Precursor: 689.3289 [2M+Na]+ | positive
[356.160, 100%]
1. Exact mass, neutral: 333.1689
2. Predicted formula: C17H23N3O4
3. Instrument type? Bruker timsTOF Pro 2
4. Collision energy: 20 eV
5. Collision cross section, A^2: 262.7
